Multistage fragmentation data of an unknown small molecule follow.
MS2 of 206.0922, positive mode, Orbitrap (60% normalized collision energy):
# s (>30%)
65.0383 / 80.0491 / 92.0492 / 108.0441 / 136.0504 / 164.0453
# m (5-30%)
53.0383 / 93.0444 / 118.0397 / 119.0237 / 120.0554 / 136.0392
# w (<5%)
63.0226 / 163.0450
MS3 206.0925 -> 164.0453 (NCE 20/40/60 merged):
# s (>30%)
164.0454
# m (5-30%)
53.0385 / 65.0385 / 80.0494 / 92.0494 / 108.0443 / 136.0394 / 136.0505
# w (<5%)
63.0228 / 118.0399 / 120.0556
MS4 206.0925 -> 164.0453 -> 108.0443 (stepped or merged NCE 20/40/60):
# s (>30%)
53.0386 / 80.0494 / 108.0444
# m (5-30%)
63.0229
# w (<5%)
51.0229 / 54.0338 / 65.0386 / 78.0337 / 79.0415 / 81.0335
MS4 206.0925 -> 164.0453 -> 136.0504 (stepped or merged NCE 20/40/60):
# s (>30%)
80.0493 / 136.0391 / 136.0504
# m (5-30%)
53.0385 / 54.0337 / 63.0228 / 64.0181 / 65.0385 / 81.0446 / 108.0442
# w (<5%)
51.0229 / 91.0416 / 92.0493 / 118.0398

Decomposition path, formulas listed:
C10H12N3O2+ -(C3H6)-> C7H6N3O2+ -(CN2O)-> C6H6NO+
C10H12N3O2+ -(C3H6)-> C7H6N3O2+ -(CO)-> C6H6N3O+
Q: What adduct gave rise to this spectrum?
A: [M+H]+
Q: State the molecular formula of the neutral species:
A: C10H11N3O2
Q: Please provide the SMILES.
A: CC(C)n1ncc2cc(C(=O)O)cnc21
Q: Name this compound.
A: 1-isopropyl-1H-pyrazolo[3,4-b]pyridine-5-carboxylic acid
